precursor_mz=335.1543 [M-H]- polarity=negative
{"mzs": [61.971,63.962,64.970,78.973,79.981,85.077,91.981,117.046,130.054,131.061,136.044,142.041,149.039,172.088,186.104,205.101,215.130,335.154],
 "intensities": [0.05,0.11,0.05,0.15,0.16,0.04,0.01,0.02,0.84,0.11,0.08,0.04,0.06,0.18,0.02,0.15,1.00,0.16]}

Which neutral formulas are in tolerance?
C16H24N4O2S (-1.3 ppm), C10H23F3N4O5 (-1.4 ppm), C13H22F2N4O4 (+2.0 ppm), C14H18F2N8 (-2.0 ppm), C8H23ClF2N8O2 (+4.5 ppm); 19 CHNOPSFCl formulas within 5 ppm
What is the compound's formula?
C16H24N4O2S
Fragmentation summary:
215.130 C12H15N4-; 172.088 C10H10N3-; 130.054 C8H6N2-; 79.981 H2NO2S-; 78.973 HNO2S-
Moieties:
tertiary amine, sulfonamide, benzene ring, piperazine, imidazole
Give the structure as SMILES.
CCCCS(=O)(=O)N1CCN(Cc2nc3ccccc3[nH]2)CC1
Instrument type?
Orbitrap ID-X, MSn scans merged into one pseudo-MS2
Collision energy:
merged NCE 20/40/45/60
